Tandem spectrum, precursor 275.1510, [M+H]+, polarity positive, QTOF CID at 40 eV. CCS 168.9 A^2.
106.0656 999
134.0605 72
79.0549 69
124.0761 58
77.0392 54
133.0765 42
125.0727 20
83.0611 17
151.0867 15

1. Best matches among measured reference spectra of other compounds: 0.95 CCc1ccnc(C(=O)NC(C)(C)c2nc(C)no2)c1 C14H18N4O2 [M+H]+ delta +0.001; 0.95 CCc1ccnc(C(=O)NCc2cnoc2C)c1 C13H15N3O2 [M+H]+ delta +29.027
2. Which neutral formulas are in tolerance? C11H19FN4O3 (-1.4 ppm), C6H20ClFN8O (+1.7 ppm), C14H18N4O2 (+2.7 ppm), C14H26OS2 (+4.4 ppm), C13H22O6 (+7.6 ppm); 13 CHNOPSFCl formulas within 10 ppm
3. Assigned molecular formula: C14H18N4O2
4. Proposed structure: CCc1ccnc(C(=O)NC(C)(C)c2noc(C)n2)c1
5. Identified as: 4-ethyl-N-[2-(5-methyl-1,2,4-oxadiazol-3-yl)propan-2-yl]pyridine-2-carboxamide
